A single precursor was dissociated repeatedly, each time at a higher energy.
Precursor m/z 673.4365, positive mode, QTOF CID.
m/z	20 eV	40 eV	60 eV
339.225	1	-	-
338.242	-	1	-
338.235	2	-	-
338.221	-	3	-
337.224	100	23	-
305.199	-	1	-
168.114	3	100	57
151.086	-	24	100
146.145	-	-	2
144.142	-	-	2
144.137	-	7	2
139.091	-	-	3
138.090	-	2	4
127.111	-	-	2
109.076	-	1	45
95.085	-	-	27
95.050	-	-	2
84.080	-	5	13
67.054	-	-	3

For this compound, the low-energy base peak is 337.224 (C17H29N4O3+) and the high-energy base peak is 151.086 (C8H11N2O+).
Question: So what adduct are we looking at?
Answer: [2M+H]+
Question: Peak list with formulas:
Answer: 337.224 C17H29N4O3+; 168.114 C8H14N3O+; 151.086 C8H11N2O+; 109.076 C6H9N2+; 95.085 C7H11+; 84.080 C5H10N+
Question: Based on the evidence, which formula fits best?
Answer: C17H28N4O3
Question: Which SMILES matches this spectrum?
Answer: C1CCC1(CCOC)CNC(=O)NC1(c2noc(C)n2)CCCC1
